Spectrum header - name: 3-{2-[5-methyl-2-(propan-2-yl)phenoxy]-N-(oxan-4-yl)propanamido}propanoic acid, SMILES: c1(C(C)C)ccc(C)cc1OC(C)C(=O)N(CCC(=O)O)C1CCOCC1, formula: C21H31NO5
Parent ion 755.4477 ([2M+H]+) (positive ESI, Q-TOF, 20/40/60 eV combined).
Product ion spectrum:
S, over 30%:
378.229 [C21H32NO5+]
M, 5 to 30%:
174.112 [C8H16NO3+]; 177.127 [C12H17O+]; 276.160 [C16H22NO3+]; 294.171 [C16H24NO4+]
W, up to 5%:
85.065 [C5H9O+]; 114.092 [C6H12NO+]; 144.065 [C6H10NO3+]; 234.115; 252.123 [C13H18NO4+]
